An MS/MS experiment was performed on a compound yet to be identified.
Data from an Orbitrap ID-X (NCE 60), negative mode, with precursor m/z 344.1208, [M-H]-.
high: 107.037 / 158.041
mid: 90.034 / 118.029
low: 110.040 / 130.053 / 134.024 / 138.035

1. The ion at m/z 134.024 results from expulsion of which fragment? C11H12F2N2
2. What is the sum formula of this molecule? C18H17F2N3O2
3. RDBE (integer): 11
4. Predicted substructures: urea, benzene ring, indole
5. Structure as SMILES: CCn1cc(NC(=O)Nc2ccc(OC(F)F)cc2)c2ccccc21
